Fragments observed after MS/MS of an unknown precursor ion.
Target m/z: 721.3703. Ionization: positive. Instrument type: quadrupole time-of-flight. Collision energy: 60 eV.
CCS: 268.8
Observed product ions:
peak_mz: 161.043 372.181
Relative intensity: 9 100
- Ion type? [2M+Na]+
- Elemental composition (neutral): C20H23N5O
- Report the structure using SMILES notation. Cn1cnc(CNC(=O)N2CCC(c3cccc4ccccc34)CC2)n1
